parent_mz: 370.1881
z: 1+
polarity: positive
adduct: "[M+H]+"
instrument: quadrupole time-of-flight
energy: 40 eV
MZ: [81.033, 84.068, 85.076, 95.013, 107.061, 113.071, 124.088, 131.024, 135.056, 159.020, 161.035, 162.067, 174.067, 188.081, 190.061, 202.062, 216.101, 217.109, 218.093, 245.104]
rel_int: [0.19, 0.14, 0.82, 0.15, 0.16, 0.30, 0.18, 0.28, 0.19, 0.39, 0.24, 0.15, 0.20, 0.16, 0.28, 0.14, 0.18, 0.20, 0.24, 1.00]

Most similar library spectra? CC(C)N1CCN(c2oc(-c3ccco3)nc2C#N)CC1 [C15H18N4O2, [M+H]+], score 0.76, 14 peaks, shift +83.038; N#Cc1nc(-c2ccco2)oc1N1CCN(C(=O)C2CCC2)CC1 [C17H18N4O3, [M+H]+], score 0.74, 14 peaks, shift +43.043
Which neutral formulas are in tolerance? C19H23N5O3 (+2.0 ppm), C11H28ClN9OS (-4.8 ppm), C16H33ClNO4P (-7.4 ppm), C17H22F3N5O (+8.6 ppm); 52 CHNOPSFCl formulas within 10 ppm
Q: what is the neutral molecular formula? C19H23N5O3
Identify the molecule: 4-[4-cyano-2-(furan-2-yl)-1,3-oxazol-5-yl]-N-(2-methylcyclopentyl)piperazine-1-carboxamide
Enter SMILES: CC1CCCC1NC(=O)N1CCN(c2oc(-c3ccco3)nc2C#N)CC1
